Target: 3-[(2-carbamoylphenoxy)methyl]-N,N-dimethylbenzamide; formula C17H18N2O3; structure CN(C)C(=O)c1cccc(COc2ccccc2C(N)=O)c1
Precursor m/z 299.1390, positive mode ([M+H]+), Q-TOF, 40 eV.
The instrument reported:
major | 91.055 [C7H7+], 119.050 [C8H7O+]
moderate | 162.092 [C10H12NO+]
CCS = 162.7
